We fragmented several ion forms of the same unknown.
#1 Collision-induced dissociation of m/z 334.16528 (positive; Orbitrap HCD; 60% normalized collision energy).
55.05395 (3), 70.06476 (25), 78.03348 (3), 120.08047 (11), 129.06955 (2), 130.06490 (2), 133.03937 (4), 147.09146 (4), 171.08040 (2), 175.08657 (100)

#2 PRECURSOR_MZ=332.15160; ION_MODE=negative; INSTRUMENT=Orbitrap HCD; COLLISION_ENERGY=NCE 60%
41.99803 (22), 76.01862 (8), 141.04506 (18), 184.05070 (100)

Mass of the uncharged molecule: 333.1580 from 334.16528 as [M+H]+, 333.1589 from 332.15160 as [M-H]-.
Which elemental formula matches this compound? C19H19N5O. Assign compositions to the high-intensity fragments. from the [M+H]+ precursor, 175.08657 C10H11N2O+; 147.09146 C9H11N2+; 133.03937 C7H5N2O+; 70.06476 C4H8N+. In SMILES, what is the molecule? O=C(Nc1cccc(-c2ccn[nH]2)c1)c1ccc(N2CCCC2)nc1.
